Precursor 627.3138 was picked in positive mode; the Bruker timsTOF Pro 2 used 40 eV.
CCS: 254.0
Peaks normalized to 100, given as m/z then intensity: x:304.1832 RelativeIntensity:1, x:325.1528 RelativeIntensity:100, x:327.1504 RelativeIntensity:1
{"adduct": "[2M+Na]+", "formula": "C17H22N2O3", "fragments": "325.1528 C17H22N2NaO3+"}
